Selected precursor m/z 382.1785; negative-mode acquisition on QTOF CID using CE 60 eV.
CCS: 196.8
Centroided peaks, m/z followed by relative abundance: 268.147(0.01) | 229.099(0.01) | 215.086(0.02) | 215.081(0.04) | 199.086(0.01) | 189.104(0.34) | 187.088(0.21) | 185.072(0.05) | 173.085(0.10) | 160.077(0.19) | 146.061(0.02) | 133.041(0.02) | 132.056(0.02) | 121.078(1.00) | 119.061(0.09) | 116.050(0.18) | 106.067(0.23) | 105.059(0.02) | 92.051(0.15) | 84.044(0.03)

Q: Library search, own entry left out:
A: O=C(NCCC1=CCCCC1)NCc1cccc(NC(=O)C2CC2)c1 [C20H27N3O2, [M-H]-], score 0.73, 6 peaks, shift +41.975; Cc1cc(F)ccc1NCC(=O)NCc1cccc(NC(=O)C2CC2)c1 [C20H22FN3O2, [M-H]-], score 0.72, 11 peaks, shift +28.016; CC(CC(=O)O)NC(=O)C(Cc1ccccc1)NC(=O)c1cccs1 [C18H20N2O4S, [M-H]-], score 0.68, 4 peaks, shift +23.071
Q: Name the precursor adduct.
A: [M+HCOO]-
Q: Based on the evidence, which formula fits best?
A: C20H23N3O2
Q: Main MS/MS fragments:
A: 189.104 C11H13N2O-, 187.088 C11H11N2O-, 160.077 C10H10NO-, 121.078 C7H9N2-, 106.067 C7H8N-
Q: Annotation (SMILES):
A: Cc1ccccc1NCC(=O)NCc1cccc(NC(=O)C2CC2)c1
